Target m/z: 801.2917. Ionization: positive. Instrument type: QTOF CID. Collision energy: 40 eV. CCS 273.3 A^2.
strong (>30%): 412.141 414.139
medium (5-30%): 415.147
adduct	[2M+Na]+
formula	C20H24ClN3O3
precursor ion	C40H48Cl2N6NaO6+
